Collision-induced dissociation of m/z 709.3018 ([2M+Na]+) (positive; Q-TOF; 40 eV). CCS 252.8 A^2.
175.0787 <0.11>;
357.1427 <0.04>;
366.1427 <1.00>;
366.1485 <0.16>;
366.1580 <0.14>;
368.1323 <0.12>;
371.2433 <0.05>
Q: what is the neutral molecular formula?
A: C15H25N3O4S
Q: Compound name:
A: 4-[(1-ethyl-1H-pyrazol-5-yl)sulfonyl]-3-(2-methoxycyclopentyl)morpholine
Q: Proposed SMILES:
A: CCn1nccc1S(=O)(=O)N1CCOCC1C1CCCC1OC
